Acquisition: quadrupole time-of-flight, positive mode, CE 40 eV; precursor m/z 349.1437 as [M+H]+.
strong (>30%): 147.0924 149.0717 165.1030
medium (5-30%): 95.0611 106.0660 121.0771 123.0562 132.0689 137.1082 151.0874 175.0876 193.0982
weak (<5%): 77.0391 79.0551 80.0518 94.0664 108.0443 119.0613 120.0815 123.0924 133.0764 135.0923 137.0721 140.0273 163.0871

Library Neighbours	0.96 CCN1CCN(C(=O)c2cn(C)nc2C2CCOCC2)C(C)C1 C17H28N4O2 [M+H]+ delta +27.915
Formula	C17H21ClN4O2
Precursor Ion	C17H22ClN4O2+
Fragments	165.1030 C9H13N2O+, 149.0717 C8H9N2O+, 147.0924 C9H11N2+, 137.1082 C8H13N2+, 132.0689 C8H8N2+, 123.0562 C6H7N2O+, 106.0660 C7H8N+, 95.0611 C5H7N2+
Groups	amide; pyridine; pyrazole; aryl chloride
Smiles	CC(NC(=O)c1cn(C)nc1C1CCOCC1)c1ccc(Cl)cn1
Name	N-[(1R)-1-(5-chloropyridin-2-yl)ethyl]-1-methyl-3-(oxan-4-yl)-1H-pyrazole-4-carboxamide
